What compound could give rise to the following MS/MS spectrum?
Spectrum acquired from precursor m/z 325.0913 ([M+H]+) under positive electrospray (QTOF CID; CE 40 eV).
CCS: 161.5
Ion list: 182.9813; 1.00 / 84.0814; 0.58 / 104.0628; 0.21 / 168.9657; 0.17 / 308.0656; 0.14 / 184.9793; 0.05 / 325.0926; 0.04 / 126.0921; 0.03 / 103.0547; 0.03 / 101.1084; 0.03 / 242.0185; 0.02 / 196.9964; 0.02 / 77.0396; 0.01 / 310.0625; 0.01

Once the [M+H]+ adduct is accounted for, M = 325.0913 - 1.0073 = 324.0840 Da.
The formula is C15H21BrN2O (+0.9 ppm, RDBE 6).
Fragment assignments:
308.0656 C15H19BrNO+, loss of ammonia (H3N)
182.9813 C8H8Br+, loss of C7H14N2O
168.9657 C7H6Br+, loss of C8H16N2O
126.0921 C7H12NO+, loss of C8H10BrN
104.0628 C8H8+, loss of C7H14BrN2O
103.0547 C8H7+, loss of C7H15BrN2O
84.0814 C5H10N+, loss of C10H12BrNO
Candidate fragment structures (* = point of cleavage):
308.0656 *CC1CCCN1C(=O)CC(C)c1ccccc1Br
182.9813 *C(C)c1ccccc1Br
168.9657 *C(*)c1ccccc1Br
126.0921 *CC(=O)N1CCCC1C*
Taken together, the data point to CC(CC(=O)N1CCCC1CN)c1ccccc1Br (C15H21BrN2O).
